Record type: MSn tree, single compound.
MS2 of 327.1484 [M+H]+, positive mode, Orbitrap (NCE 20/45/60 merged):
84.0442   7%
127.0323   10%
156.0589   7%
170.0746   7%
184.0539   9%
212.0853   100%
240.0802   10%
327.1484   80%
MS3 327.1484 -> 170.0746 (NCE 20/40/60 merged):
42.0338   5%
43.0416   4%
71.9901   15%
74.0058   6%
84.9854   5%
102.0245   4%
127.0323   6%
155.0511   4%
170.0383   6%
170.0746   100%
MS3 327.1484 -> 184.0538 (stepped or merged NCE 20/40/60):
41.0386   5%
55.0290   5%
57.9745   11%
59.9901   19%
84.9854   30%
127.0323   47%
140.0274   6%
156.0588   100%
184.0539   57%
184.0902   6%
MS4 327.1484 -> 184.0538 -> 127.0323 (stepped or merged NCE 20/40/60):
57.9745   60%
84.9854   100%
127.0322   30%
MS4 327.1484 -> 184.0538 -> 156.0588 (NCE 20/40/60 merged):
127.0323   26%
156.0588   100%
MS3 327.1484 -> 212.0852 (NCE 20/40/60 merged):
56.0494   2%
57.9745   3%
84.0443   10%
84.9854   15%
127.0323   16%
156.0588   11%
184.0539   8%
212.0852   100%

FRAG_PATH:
C14H23N4O3S+ -(C7H11NO3)-> C7H12N3S+
C14H23N4O3S+ -(C7H13NO2)-> C7H10N3OS+ -(C2H3NO)-> C5H7N2S+
C14H23N4O3S+ -(C7H13NO2)-> C7H10N3OS+ -(CO)-> C6H10N3S+
C14H23N4O3S+ -(C5H9NO2)-> C9H14N3OS+
What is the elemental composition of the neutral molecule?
C14H22N4O3S
SMILES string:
CC(C)c1nnc(N2CCOC(C(=O)N3CCOCC3)C2)s1
